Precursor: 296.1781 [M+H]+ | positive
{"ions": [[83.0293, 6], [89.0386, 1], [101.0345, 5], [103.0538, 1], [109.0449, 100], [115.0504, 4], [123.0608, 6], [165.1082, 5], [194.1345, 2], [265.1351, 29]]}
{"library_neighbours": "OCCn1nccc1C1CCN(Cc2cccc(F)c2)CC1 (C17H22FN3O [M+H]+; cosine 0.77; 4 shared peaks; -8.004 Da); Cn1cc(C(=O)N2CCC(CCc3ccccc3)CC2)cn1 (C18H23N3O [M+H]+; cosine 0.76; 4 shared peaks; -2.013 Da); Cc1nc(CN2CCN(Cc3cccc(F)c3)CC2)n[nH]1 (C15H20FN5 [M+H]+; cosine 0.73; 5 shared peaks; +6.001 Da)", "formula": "C15H22FN3O2", "precursor_ion": "C15H23FN3O2+", "diagnostic_ions": "109.0449 = fluorobenzyl", "smiles": "CNC(=O)NC(=O)CNC(Cc1ccc(F)cc1)C(C)C", "name": "1-(2-{[1-(4-fluorophenyl)-3-methylbutan-2-yl]amino}acetyl)-3-methylurea", "instrument": "Bruker timsTOF Pro 2", "collision_energy": "20/40/60 eV combined"}
